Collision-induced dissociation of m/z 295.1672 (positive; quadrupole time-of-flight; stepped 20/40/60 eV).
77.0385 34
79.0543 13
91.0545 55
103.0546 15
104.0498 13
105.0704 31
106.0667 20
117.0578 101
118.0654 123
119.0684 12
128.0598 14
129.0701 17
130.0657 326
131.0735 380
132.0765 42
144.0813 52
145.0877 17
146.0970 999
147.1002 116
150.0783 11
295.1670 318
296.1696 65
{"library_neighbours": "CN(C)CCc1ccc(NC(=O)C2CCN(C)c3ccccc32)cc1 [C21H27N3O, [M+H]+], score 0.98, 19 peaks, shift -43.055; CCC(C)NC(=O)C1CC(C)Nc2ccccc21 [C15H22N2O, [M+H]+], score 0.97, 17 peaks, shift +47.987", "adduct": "[M+H]+", "candidate_formulas": "C16H18N6 (+2.1 ppm), C12H23FN2O5 (+2.8 ppm), C15H23ClN4 (-4.1 ppm), C12H26N2O4S (-4.8 ppm), C11H24FN4O2P (-7.4 ppm); 21 CHNOPSFCl formulas within 10 ppm", "formula": "C16H18N6", "fragments": "146.0970 C10H12N+, 144.0813 C10H10N+, 131.0735 C9H9N+, 130.0657 C9H8N+, 118.0654 C8H8N+, 117.0578 C8H7N+, 91.0545 C7H7+, 77.0385 C6H5+", "smiles": "Cc1cc(NC2Cc3ccccc3N(C)C2)n2ncnc2n1"}
